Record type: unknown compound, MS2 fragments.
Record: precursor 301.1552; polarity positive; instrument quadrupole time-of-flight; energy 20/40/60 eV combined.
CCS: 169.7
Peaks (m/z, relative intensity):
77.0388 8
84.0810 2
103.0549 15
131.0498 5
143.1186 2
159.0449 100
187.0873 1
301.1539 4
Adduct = [M+H]+
Formula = C17H20N2O3
Smiles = Cc1oc2ccccc2c1C(=O)N(C)C1CCCCNC1=O
